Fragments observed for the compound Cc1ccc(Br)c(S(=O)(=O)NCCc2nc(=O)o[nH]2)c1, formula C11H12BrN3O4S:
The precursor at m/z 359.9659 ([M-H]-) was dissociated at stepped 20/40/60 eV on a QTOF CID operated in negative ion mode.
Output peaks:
# Large, 30-100%
359.9653 232.9277 78.9181
# Medium, 5-30%
142.8803 99.0194
# Small, 0-5%
247.9378
Ion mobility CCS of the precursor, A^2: 173.9
